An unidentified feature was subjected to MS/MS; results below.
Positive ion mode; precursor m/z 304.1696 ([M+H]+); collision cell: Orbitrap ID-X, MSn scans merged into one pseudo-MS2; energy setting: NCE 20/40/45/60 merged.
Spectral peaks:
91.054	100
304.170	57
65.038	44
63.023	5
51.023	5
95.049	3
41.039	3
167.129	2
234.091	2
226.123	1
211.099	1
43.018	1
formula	C21H21NO
name	9-benzyl-1,1-dimethyl-1,2,3,9-tetrahydro-4H-carbazol-4-one
smiles	CC1(C)CCC(=O)c2c1n(Cc1ccccc1)c1ccccc21
